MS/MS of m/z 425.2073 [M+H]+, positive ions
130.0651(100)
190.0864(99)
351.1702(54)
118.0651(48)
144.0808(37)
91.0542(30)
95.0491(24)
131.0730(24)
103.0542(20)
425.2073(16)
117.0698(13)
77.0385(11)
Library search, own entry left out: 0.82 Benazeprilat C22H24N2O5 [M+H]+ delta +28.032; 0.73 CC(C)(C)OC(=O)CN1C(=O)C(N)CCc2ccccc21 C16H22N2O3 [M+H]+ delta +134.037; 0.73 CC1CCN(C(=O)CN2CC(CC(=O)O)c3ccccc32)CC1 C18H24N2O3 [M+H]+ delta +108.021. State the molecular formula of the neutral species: C24H28N2O5. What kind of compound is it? Organic acids and derivatives > Carboxylic acids and derivatives > Amino acids, peptides, and analogues. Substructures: carboxylic acid, ester, lactam, secondary amine, benzene ring. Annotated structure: CCOC(=O)C(CCc1ccccc1)NC1CCc2ccccc2N(CC(=O)O)C1=O. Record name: benazepril. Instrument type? Orbitrap ID-X, MSn scans merged into one pseudo-MS2. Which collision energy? merged NCE 20/30/40/60.
